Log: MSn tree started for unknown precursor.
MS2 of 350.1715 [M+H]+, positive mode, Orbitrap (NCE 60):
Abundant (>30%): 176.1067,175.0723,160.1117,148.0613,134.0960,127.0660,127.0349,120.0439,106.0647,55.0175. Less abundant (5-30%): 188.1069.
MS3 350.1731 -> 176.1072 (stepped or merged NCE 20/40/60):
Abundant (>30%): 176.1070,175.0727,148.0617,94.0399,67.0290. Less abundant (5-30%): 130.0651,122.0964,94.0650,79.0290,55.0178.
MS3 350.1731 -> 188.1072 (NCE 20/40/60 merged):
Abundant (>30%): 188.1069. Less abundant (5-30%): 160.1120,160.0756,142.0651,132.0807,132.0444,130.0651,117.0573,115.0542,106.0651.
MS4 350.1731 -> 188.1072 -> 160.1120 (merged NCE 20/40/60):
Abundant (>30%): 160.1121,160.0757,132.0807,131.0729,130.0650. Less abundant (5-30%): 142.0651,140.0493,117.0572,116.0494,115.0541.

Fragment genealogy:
C18H20N7O+ -(C7H6N6)-> C11H14NO+
C18H20N7O+ -(C6H6N6)-> C12H14NO+ -(CO)-> C11H14N+
Question: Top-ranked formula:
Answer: C18H19N7O
Question: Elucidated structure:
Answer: CCN(C(=O)C1CN(c2cc(-n3cncn3)ncn2)C1)c1ccccc1
